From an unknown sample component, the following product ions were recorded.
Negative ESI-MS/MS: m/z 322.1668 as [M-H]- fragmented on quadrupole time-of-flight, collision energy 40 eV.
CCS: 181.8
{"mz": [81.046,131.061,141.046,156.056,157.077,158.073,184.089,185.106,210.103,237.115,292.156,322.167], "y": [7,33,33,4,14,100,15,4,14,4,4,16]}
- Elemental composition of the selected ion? C18H20N5O-
- Determine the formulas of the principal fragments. 158.073 C9H8N3-, 141.046 C9H5N2-, 131.061 C8H7N2-
- State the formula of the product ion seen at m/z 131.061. C8H7N2-
- Which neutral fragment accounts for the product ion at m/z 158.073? C9H12N2O
- Suggest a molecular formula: C18H21N5O
- What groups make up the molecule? aniline nitrogen, benzene ring, pyrazole, pyrimidine
- Suggested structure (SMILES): Cc1cccc2c(NC3CCCOC3c3cnn(C)c3)ncnc12
